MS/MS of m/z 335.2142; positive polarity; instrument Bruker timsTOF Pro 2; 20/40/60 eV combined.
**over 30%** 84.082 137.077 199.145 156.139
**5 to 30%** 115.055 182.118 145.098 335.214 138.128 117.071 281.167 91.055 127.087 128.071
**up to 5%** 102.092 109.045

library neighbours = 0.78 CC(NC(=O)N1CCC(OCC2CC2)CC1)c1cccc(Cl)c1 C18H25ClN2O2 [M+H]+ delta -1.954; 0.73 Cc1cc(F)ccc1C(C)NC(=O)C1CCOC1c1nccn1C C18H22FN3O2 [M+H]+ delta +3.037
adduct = [M+H]+
neutral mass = 334.2057
formula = C19H27FN2O2
fragments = 199.145 C10H19N2O2+, 182.118 C10H16NO2+, 156.139 C9H18NO+, 145.098 C6H13N2O2+, 138.128 C9H16N+, 137.077 C9H10F+, 115.055 C9H7+, 84.082 C5H10N+
smiles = Cc1cc(C(C)NC(=O)N2CCCC(OC3CCC3)C2)ccc1F
